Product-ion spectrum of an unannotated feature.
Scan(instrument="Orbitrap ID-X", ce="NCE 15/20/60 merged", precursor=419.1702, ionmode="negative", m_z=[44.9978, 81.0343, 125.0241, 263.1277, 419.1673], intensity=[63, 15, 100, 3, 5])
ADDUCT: [M+HCOO]-
FORMULA: C21H26O6
NAME: Ustusolate e
SMILES: CC1(C)CCCC2(C)C1C(OC(=O)C=CC=CC=O)C=C1COC(=O)C12O
